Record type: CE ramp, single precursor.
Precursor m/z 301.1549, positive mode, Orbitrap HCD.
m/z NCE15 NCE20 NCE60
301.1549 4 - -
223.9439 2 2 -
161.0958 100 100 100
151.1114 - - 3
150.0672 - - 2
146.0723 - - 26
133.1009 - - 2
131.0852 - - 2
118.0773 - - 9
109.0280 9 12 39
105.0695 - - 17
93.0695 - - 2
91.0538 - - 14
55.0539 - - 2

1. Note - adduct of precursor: [M+H]+
2. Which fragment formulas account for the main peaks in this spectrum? 161.0958 C11H13O+, 146.0723 C10H10O+, 109.0280 C6H5O2+
3. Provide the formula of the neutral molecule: C17H20N2O3
4. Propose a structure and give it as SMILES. Cc1occc1C(=O)NNC(=O)c1ccc(C(C)(C)C)cc1
5. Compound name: N'-(4-tert-butylbenzoyl)-2-methyl-3-furohydrazide
